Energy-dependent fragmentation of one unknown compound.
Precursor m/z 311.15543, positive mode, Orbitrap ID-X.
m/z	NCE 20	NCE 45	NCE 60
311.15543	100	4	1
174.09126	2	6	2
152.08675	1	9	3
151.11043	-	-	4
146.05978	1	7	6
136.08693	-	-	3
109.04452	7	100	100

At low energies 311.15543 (C19H20FN2O+) dominates the spectrum; 109.04452 (C7H6F+) does so at high energies.
Q: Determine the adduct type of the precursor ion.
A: [M+H]+
Q: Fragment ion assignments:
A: 109.04452 C7H6F+
Q: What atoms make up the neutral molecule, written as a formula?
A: C19H19FN2O
Q: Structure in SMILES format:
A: Fc1ccccc1CN1CCCC(c2nc3ccccc3o2)C1
